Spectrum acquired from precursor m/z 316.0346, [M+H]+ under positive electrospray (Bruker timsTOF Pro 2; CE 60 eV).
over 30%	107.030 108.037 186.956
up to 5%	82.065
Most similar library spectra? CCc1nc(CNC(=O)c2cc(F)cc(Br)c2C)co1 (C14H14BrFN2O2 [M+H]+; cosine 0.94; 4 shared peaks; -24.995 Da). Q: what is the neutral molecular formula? C13H15BrFNO2. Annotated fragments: 186.956 C7H5BrF+; 108.037 C7H5F+; 107.030 C7H4F+. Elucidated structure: Fc1ccc(Br)c(CN2CCCC(C(=O)O)C2)c1.
